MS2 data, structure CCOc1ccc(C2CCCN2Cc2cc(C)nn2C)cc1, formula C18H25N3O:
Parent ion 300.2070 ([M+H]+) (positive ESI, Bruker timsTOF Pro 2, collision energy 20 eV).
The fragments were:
- Major: 109.0768, 300.2075
- Moderate: 190.1239, 283.1813
- Minor: 175.1125, 178.1344, 231.1498, 271.1811
Collision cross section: 177.3
